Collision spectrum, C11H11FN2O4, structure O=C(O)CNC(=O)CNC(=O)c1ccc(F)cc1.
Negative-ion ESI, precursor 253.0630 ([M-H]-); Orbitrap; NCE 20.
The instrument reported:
strong (> 30 %) at m/z 74.0243 [C2H4NO2-], 113.0352 [C4H5N2O2-], 178.0304 [C9H5FNO2-], 209.0725 [C10H10FN2O2-], 253.0624 [C11H10FN2O4-].
medium (5–30 %) at m/z 95.0298 [C6H4F-], 139.0196, 152.0511.
weak (≤ 5 %) at m/z 85.0402 [C3H5N2O-], 138.0356 [C7H5FNO-], 191.0620 [C10H8FN2O-].
